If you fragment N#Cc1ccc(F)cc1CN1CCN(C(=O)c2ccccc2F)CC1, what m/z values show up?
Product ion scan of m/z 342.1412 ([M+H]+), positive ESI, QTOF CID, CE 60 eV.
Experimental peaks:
74.0162 60
75.0241 98
95.0300 676
123.0255 999 C7H4FO+
134.0407 29
